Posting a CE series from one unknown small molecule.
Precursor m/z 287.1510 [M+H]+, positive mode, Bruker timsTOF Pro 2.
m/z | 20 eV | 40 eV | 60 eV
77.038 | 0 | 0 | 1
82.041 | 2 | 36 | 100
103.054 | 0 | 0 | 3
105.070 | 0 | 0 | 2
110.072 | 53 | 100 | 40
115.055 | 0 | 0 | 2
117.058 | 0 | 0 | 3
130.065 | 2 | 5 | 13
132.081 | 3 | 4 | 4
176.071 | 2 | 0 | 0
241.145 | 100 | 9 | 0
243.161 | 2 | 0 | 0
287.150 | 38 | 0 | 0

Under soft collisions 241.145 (C14H17N4+) leads; under hard collisions 82.041 (C3H4N3+) leads.
Main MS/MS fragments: 241.145 C14H17N4+, 130.065 C9H8N+, 110.072 C5H8N3+, 82.041 C3H4N3+. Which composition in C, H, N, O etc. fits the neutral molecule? C15H18N4O2. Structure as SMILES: CCn1cc(CN2CCc3ccccc3C2C(=O)O)nn1. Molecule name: 2-[(1-ethyl-1H-1,2,3-triazol-4-yl)methyl]-1,2,3,4-tetrahydroisoquinoline-1-carboxylic acid.
